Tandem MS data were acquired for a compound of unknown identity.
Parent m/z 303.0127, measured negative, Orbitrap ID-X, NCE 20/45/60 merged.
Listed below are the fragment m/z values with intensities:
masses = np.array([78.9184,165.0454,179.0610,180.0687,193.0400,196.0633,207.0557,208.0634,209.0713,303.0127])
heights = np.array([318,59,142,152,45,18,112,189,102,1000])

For [M-H]- the neutral molecule weighs 303.0127 + 1.0073 = 304.0200.
Elemental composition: C14H13BrN2O, -3.8 ppm, RDBE 9.
So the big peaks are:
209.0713 C13H9N2O-, loss of CH3Br
208.0634 C13H8N2O-, loss of CH4Br
207.0557 C13H7N2O-, loss of CH5Br
180.0687 C12H8N2-, loss of C2H4BrO
179.0610 C12H7N2-, loss of C2H5BrO
78.9184 Br-, loss of C14H12N2O; bromide
Pretty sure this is CC(C)(C)c1cc(C=C(C#N)C#N)cc(Br)c1O - formula checks out as C14H13BrN2O.
Chemical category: Benzene and substituted derivatives / Phenylpropanes
